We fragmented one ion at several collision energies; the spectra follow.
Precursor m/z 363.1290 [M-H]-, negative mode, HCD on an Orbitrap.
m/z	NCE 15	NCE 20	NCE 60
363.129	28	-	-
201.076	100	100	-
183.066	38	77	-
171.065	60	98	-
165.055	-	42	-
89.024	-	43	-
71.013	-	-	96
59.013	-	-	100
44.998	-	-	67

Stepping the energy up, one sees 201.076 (C9H13O5-) lose its lead to 59.013 (C2H3O2-).
Fragments: 201.076 C9H13O5-, 183.066 C9H11O4-, 171.065 C8H11O4-, 165.055 C9H9O3-, 89.024 C3H5O3-, 59.013 C2H3O2-, 44.998 CHO2-
Formula: C15H24O10
Class: Organic oxygen compounds / Organooxygen compounds
Smiles: OCC1OC(OC2OCCC3C(O)C4OC4(CO)C23)C(O)C(O)C1O
Name: Dihydrocatalpol
